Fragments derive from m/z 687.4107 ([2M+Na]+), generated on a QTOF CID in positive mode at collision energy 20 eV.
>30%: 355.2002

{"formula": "C19H28N2O3", "fragments": "355.2002 C19H28N2NaO3+", "rdbe": "7"}
